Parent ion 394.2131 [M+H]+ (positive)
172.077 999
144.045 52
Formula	C23H27N3O3
Name	N-[1-(1-ethyl-1H-indole-3-carbonyl)piperidin-4-yl]-2,5-dimethylfuran-3-carboxamide
Smiles	CCn1cc(C(=O)N2CCC(NC(=O)c3cc(C)oc3C)CC2)c2ccccc21
Instrument	Bruker timsTOF Pro 2
Collision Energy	40 eV
Ccs	203.7
